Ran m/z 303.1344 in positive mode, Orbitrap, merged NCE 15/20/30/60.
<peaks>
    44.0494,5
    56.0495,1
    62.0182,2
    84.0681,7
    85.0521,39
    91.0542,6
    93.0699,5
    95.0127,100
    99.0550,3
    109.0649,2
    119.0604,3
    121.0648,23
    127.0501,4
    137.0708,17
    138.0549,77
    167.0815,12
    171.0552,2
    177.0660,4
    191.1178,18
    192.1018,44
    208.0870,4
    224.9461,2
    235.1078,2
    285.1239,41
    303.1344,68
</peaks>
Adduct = [M+H]+
Formula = C16H18N2O4
Fragments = 285.1239 C16H17N2O3+, 192.1018 C11H14NO2+, 138.0549 C7H8NO2+, 95.0127 C5H3O2+, 85.0521 C4H7NO+
Rdbe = 9
Smiles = C(=O)(COc1ccc(C)cc1)NCCNC(=O)c1ccco1
